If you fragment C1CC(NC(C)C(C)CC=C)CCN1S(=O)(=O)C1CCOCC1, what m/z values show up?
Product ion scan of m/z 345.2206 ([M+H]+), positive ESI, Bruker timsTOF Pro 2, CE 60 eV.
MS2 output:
70.065 42 C4H8N+
84.081 71 C5H10N+
85.065 35 C5H9O+
96.081 77 C6H10N+
98.097 100 C6H12N+
100.022 43 C4H6NS+
124.113 38 C8H14N+
130.033 35 C5H8NOS+
